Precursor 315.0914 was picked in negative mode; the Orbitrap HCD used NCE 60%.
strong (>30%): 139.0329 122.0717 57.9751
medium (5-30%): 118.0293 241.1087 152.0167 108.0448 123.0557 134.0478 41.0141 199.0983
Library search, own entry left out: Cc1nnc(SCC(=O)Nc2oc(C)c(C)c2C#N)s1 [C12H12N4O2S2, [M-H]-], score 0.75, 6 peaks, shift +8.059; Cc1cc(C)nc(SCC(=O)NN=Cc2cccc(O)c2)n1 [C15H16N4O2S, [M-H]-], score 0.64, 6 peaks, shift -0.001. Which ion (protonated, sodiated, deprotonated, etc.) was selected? [M-H]-. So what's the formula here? C15H16N4O2S. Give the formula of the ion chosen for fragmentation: C15H15N4O2S-. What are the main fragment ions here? 139.0329 C6H7N2S-; 118.0293 C7H4NO-; 57.9751 CNS-. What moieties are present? amide; nitrile; thioether; furan; pyrimidine. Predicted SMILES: Cc1cc(C)nc(SCC(=O)Nc2oc(C)c(C)c2C#N)n1.
